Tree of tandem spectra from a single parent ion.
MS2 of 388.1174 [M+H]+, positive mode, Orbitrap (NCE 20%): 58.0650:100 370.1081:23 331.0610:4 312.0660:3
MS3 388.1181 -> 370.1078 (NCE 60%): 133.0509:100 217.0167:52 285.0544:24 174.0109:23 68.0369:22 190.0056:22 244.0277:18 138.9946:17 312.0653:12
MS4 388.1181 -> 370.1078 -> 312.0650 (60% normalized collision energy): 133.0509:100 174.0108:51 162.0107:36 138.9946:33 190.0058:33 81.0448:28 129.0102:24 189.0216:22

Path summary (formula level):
C18H19ClN5O3+ -(H2O)-> C18H17ClN5O2+ -(C3H6O)-> C15H11ClN5O+
formula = C18H18ClN5O3
smiles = CC(CO)NC(=O)c1cc(-c2ccc(Cl)cc2)nn(-c2cnn(C)c2)c1=O
